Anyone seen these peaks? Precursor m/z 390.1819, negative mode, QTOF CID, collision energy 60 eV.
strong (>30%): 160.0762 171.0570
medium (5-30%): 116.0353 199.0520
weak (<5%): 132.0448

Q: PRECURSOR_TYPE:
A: [M-H]-
Q: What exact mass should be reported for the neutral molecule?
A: 391.1896
Q: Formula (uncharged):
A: C23H25N3O3
Q: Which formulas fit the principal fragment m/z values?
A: 199.0520 C11H7N2O2-; 171.0570 C10H7N2O-; 160.0762 C10H10NO-
Q: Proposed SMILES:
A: CCOc1ccc(C2CCCN2C(=O)CCc2nc3ccccc3c(=O)[nH]2)cc1
Q: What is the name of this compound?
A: 2-{3-[2-(4-ethoxyphenyl)pyrrolidin-1-yl]-3-oxopropyl}-3,4-dihydroquinazolin-4-one
